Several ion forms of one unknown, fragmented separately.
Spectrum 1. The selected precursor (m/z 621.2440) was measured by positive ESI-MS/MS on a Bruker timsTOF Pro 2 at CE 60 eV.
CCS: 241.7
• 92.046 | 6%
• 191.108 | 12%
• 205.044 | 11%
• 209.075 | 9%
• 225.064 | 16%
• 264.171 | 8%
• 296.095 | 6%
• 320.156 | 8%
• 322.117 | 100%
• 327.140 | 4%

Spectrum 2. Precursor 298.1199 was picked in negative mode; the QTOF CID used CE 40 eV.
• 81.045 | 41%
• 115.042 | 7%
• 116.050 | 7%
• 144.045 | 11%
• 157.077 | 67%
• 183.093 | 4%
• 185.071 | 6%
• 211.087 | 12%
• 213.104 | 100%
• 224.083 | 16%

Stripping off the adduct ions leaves 299.1274 from 621.2440 as [2M+Na]+; 299.1272 from 298.1199 as [M-H]-.
Formula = C16H17N3O3
Fragments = from the [2M+Na]+ precursor, 322.117 C16H17N3NaO3+
Smiles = Cc1ccn(-c2cccc(C(=O)N3CCCC3C(=O)O)c2)n1
